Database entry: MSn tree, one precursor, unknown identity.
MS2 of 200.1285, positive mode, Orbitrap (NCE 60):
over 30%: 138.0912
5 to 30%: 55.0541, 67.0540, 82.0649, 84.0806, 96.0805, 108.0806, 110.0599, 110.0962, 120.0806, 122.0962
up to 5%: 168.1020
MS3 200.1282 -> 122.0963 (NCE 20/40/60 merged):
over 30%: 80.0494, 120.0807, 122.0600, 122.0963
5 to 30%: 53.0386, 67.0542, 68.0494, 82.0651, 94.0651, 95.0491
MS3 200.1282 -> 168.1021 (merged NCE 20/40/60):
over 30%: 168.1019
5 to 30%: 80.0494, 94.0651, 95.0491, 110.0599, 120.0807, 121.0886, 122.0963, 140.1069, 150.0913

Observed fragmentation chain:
C10H18NO3+ -(C2H6O3)-> C8H12N+
C10H18NO3+ -(CH4O)-> C9H14NO2+
Precursor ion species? [M+H]+
Proposed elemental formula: C10H17NO3
Which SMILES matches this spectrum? COCC1(CO)C(=O)C2CCN1CC2
